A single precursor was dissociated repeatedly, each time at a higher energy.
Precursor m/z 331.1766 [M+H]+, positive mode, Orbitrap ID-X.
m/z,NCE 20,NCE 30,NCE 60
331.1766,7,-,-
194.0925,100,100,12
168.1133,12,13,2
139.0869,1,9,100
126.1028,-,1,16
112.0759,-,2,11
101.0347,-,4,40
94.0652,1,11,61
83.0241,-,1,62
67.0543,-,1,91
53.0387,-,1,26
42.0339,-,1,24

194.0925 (C9H12N3O2+) dominates at low energy and 139.0869 (C7H11N2O+) at high energy.
1. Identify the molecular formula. C17H22N4O3
2. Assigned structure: O=C(Nc1ccc(OCC)cc1)N1CCCC(c2nnc(C)o2)C1
